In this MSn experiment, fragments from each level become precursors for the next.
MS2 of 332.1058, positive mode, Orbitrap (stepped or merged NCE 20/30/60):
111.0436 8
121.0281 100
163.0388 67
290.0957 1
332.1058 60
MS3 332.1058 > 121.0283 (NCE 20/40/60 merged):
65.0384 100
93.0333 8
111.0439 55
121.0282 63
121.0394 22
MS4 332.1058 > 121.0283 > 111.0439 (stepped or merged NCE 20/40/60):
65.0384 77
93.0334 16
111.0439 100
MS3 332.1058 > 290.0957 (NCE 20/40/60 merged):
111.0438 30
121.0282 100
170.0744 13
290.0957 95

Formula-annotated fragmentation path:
C16H18N3O3S+ -(C9H13N3OS)-> C7H5O2+
C16H18N3O3S+ -(C2H2O)-> C14H16N3O2S+
adduct	[M+H]+
formula	C16H17N3O3S
smiles	O=C(Nc1nnc(C2CCCC2)s1)c1cccc(OC(C)=O)c1
